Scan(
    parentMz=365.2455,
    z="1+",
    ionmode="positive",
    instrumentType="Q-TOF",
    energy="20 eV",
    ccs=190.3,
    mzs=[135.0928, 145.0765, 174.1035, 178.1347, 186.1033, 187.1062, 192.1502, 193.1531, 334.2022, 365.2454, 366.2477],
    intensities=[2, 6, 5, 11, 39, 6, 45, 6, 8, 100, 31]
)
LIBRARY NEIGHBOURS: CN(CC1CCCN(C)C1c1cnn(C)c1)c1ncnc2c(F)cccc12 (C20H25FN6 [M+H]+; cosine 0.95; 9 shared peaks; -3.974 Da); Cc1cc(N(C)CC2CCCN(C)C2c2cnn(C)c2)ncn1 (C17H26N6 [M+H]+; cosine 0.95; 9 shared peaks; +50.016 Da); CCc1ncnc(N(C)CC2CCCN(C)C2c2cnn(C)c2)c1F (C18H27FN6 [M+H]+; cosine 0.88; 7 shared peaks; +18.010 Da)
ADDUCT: [M+H]+
NEUTRAL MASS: 364.2375
FORMULA: C21H28N6
PRECURSOR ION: C21H29N6+
FRAGMENTS: 192.1502 C11H18N3+; 186.1033 C11H12N3+; 178.1347 C10H16N3+
SMILES: Cn1cc(C2C(CN(C)c3ncnc4c(C)cccc34)CCCN2C)cn1
